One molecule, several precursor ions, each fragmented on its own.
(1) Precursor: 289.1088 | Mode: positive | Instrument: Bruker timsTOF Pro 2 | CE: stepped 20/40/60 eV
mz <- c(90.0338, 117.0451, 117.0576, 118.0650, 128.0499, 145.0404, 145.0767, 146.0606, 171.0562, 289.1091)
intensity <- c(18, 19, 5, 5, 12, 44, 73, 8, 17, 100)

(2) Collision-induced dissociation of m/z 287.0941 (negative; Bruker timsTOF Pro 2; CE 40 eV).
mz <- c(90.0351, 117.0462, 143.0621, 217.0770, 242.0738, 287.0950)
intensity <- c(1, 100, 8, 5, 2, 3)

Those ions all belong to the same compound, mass 288.1015 from 289.1088 as [M+H]+; 288.1014 from 287.0941 as [M-H]-.
- Which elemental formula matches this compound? C17H12N4O
- MS2 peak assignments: from the [M+H]+ precursor, 171.0562 C10H7N2O+, 145.0767 C9H9N2+, 145.0404 C8H5N2O+, 128.0499 C9H6N+, 117.0451 C7H5N2+
- Give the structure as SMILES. O=C(Nc1ccc2ncccc2c1)c1cccc2cn[nH]c12
